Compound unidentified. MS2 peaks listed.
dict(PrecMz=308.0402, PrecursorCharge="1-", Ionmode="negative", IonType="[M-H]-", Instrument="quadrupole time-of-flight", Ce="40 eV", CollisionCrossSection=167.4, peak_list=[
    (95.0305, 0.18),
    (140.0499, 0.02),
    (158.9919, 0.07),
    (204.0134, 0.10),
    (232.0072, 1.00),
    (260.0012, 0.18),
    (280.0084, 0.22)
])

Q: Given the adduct [M-H]-, what is the neutral mass? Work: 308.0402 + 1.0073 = 309.0475 Da.
Accurate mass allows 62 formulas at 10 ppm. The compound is C14H12FNO4S (+1.2 ppm, 9 rings plus double bonds).
Explaining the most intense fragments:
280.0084 C12H7FNO4S-, loss of ethylene (C2H4)
260.0012 C12H6NO4S-, loss of C2H5F
232.0072 C11H6NO3S-, loss of C3H5FO
158.9919 C6H4FO2S-, loss of C8H7NO2
95.0305 C6H4F-, loss of C8H7NO4S
In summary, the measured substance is c1ccc(S(=O)(=O)Nc2ccc3c(c2)OCCO3)c(F)c1, of composition C14H12FNO4S.
